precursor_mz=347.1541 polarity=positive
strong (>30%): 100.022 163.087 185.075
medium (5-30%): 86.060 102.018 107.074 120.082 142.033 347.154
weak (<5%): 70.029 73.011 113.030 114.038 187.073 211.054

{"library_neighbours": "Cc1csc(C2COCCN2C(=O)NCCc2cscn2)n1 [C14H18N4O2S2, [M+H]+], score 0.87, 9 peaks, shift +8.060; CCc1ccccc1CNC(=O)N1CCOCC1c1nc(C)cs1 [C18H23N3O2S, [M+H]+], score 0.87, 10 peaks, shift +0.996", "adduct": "[M+H]+", "formula": "C17H22N4O2S", "fragments": "185.075 C8H13N2OS+; 163.087 C9H11N2O+; 142.033 C6H8NOS+; 120.082 C8H10N+; 107.074 C7H9N+; 100.022 C4H6NS+; 86.060 C4H8NO+", "smiles": "Cc1ccc(CCNC(=O)N2CCOCC2c2nc(C)cs2)cn1", "instrument": "Bruker timsTOF Pro 2", "collision_energy": "20/40/60 eV combined", "ccs": "172.5"}
